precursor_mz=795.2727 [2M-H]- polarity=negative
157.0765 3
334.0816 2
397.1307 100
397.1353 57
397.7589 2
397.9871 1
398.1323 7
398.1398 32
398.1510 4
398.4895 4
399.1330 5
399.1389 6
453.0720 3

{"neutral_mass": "398.1413", "formula": "C20H22N4O3S", "smiles": "c1nn(-c2ccccc2C)cc1C(=O)Nc1cc(S(=O)(=O)N(C)C)ccc1C", "instrument": "Bruker timsTOF Pro 2", "collision_energy": "40 eV", "ccs": "281.8"}
